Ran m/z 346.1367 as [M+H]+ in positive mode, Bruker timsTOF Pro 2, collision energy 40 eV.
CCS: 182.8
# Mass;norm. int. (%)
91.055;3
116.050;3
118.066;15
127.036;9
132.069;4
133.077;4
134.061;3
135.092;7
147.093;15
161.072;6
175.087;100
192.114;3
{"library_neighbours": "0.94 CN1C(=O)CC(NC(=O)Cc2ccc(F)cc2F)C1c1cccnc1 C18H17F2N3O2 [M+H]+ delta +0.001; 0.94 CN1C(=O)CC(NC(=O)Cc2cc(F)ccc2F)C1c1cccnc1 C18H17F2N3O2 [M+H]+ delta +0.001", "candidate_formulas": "C18H17F2N3O2 (+1.6 ppm), C15H21ClF5N (+3.3 ppm), C14H24N3O3PS (+5.3 ppm); 66 CHNOPSFCl formulas within 10 ppm", "formula": "C18H17F2N3O2", "smiles": "CN1C(=O)CC(NC(=O)Cc2c(F)cccc2F)C1c1cccnc1"}
